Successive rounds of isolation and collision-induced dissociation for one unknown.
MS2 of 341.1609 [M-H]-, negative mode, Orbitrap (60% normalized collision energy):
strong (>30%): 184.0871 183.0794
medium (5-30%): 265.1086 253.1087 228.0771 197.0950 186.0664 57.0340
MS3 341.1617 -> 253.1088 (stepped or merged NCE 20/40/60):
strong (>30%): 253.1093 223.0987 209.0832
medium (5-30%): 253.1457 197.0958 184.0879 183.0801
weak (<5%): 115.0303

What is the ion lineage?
C18H21N4O3- -(C4H8O2)-> C14H13N4O-
formula	C18H22N4O3
smiles	O=C(c1ccc(-c2n[nH]c(C3CC3)n2)cc1)N1CCOCC1CCO
